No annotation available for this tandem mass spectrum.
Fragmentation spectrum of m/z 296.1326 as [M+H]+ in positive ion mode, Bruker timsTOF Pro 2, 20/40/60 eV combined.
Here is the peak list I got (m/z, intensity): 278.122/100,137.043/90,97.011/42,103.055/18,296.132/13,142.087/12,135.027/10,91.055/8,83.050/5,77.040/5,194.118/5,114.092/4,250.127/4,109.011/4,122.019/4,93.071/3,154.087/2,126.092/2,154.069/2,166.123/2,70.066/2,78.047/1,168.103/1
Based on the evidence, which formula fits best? C15H21NO3S
Does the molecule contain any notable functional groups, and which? carboxylic acid; amide; pyrrolidine; thiophene
Structure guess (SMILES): s1ccc(C2CCCN2C(=O)CC(C)(C)CC(=O)O)c1
